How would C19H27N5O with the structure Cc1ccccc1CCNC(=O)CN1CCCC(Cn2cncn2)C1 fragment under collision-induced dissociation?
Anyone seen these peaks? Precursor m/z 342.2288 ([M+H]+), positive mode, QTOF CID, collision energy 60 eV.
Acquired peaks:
65.0389[8],67.0544[18],70.0403[9],
77.0390[4],79.0547[11],81.0701[13],
82.0651[14],91.0547[80],93.0696[4],
94.0652[11],95.0731[13],96.0809[4],
108.0564[10],108.0815[12],110.0972[100],
119.0865[80],136.0877[69],147.0929[4],
148.1132[14],179.1297[47]
CCS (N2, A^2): 181.4
